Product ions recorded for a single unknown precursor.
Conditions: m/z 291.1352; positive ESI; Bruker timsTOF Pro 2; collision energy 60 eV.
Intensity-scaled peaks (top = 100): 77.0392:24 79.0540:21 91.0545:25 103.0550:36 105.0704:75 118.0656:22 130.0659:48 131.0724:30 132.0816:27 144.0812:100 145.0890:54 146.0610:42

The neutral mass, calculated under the [M+H]+ assumption, is 291.1352 - 1.0073 = 290.1279 Da.
There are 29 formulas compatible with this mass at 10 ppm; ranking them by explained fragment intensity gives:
C16H14N6 -0.2 ppm, 100%
C13H15FN6O -4.2 ppm, 100%
C15H18N2O4 +4.4 ppm, 100%
C15H19ClN4 -6.6 ppm, 100%
Fragments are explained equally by C15H18N2O4 and C16H14N6; identified formula C15H18N2O4 (+4.4 ppm, RDBE 8).
Going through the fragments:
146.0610 C9H8NO+, loss of C6H11NO3
145.0890 C10H11N+, loss of C5H8NO4
144.0812 C10H10N+, loss of C5H9NO4
130.0659 C9H8N+, loss of C6H11NO4
105.0704 C8H9+, loss of C7H10N2O4
Give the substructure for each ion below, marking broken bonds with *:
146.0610 *C(=O)N(*)c1cc(C)cc(C)c1
145.0890 *CCN(*)c1cc(C)cc(C)c1
144.0812 *CCN(*)c1cc(C)cc(C)c1
130.0659 *CN(*)c1cc(C)cc(C)c1
The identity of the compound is Cc1cc(C)cc(N2CCC(C(=O)NCC(=O)O)C2=O)c1, formula C15H18N2O4.
